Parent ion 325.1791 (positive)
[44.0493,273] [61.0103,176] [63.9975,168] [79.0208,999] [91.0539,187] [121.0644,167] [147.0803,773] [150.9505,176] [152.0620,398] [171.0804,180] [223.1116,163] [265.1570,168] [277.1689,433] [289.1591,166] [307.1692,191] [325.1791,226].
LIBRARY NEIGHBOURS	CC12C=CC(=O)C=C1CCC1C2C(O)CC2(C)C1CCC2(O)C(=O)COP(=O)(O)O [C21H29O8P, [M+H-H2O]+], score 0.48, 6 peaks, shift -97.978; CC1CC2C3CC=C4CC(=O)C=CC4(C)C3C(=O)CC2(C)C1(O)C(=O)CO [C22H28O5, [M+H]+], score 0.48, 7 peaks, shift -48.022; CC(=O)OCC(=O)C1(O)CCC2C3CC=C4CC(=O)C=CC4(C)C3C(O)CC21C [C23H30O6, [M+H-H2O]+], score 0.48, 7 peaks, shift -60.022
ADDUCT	[M+H-2H2O]+
CANDIDATE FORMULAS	C19H30F2O2S (-1.4 ppm), C21H28O5 (-2.0 ppm), C13H30ClFN4O4 (-2.8 ppm), C9H26ClFN10O2 (+4.7 ppm), C25H28S (+4.9 ppm); 25 CHNOPSFCl formulas within 5 ppm
FORMULA	C21H28O5
FRAGMENTS	307.1692 C21H23O2+, 289.1591 C21H21O+, 223.1116 C16H15O+, 171.0804 C12H11O+, 152.0620 C12H8+, 147.0803 C10H11O+, 121.0644 C8H9O+, 91.0539 C7H7+
CLASS	Hydroxysteroids
SMILES	CC12C=CC(=O)C=C1CCC1C2C(O)CC2(C)C1CCC2(O)C(=O)CO
NAME	prednisolone
INSTRUMENT	Orbitrap ID-X, MSn scans merged into one pseudo-MS2
COLLISION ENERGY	NCE 20/30/40/60 merged
